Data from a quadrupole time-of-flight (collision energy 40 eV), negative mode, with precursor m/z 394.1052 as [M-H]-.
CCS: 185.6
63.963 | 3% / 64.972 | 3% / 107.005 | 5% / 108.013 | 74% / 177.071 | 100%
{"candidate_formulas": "C15H20F3N3O4S (-0.5 ppm), C16H19FN5O4P (-8.6 ppm), C14H15F2N9OS (+9.2 ppm); 157 CHNOPSFCl formulas within 10 ppm", "formula": "C15H20F3N3O4S", "fragments": "177.071 C6H13N2O2S-, 108.013 C2H6NO2S-", "groups": "sulfonamide, urea, benzene ring, pyrrolidine, trifluoromethyl", "smiles": "CCNS(=O)(=O)C1CCN(C(=O)NCc2ccc(OC(F)(F)F)cc2)C1"}
